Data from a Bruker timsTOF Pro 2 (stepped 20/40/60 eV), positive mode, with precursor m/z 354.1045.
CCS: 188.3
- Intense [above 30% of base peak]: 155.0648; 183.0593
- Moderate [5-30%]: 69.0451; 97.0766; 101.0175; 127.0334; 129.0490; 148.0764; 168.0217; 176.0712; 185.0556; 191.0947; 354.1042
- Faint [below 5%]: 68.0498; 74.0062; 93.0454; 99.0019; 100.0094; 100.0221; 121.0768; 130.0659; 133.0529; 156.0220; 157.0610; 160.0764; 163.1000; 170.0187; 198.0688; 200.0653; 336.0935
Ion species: [M+H]+. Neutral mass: 353.0965. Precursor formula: C16H21ClN3O2S+. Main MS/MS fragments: 183.0593 C8H11N2OS+, 176.0712 C10H10NO2+, 168.0217 C8H7ClNO+, 148.0764 C9H10NO+, 129.0490 C5H9N2S+, 101.0175 C3H5N2S+, 97.0766 C5H9N2+, 69.0451 C3H5N2+. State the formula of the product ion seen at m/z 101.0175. C3H5N2S+. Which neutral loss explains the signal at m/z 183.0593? C8H10ClNO. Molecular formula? C16H20ClN3O2S. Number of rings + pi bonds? 8. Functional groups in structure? amide, methoxy, thioether, benzene ring, imidazole, aryl chloride. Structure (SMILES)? CCn1ccnc1SC(C)C(=O)Nc1cc(C)c(Cl)cc1OC. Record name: N-(4-chloro-2-methoxy-5-methylphenyl)-2-[(1-ethyl-1H-imidazol-2-yl)sulfanyl]propanamide.
